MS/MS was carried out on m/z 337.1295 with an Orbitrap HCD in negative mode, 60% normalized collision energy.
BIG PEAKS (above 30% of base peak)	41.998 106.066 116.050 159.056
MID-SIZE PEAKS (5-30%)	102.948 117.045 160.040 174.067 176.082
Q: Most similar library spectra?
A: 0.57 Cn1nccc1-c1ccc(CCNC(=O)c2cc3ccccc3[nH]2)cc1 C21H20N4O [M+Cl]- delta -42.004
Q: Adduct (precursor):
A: [M-H]-
Q: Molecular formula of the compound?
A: C18H18N4O3
Q: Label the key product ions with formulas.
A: 159.056 C9H7N2O-, 106.066 C7H8N-, 41.998 CNO-
Q: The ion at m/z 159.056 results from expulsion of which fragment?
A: C9H10N2O2
Q: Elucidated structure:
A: CC(=O)Nc1ccc(C=NNC(=O)CNC(=O)c2ccccc2)cc1
